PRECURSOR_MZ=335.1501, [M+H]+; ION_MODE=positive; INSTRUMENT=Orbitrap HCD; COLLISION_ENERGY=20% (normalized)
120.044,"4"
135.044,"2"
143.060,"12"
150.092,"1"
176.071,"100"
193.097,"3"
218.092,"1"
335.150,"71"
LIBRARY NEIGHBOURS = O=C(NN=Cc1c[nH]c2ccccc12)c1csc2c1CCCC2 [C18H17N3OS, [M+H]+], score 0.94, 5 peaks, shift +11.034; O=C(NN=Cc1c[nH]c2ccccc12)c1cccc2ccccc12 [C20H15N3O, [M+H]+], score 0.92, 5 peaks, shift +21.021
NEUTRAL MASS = 334.1430
CANDIDATE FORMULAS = C11H19F5N4O2 (0.0 ppm), C19H18N4O2 (-0.5 ppm), C19H26OS2 (+0.9 ppm); 29 CHNOPSFCl formulas within 5 ppm
FORMULA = C19H18N4O2
SMILES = c1(C(=O)NN=Cc2c[nH]c3ccccc23)ccc(NC(=O)CC)cc1
